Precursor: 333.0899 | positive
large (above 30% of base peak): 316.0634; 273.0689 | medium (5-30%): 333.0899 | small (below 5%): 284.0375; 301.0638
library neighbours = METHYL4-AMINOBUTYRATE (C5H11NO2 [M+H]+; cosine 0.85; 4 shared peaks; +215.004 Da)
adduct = [M+H-H2O]+
candidate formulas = C9H13ClF2N10O (+0.4 ppm), C19H14F4O2 (+0.6 ppm), C12H22F3O4PS (+1.0 ppm), C16H18N2O5S (-1.3 ppm), C13H19FN2O6S (-4.6 ppm); 56 CHNOPSFCl formulas within 5 ppm
formula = C16H18N2O5S
fragments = 273.0689 C14H13N2O2S+
name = ethyl (2-{[(4-methoxyphenoxy)acetyl]amino}-1,3-thiazol-4-yl)acetate
smiles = CCOC(=O)Cc1csc(NC(=O)COc2ccc(OC)cc2)n1
instrument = Orbitrap ID-X
collision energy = NCE 15%
